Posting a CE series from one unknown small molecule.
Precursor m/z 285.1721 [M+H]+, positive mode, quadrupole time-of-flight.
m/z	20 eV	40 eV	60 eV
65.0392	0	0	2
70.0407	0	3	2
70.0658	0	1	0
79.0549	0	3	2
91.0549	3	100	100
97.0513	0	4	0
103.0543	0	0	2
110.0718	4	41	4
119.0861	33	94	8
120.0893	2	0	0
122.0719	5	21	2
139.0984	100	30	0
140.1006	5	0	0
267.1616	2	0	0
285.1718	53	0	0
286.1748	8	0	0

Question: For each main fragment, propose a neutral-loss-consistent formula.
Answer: 139.0984 C6H11N4+; 122.0719 C6H8N3+; 119.0861 C9H11+; 110.0718 C5H8N3+
Question: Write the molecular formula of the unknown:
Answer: C16H20N4O
Question: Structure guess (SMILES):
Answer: CC(C)(C(=O)NCc1nncn1C1CC1)c1ccccc1
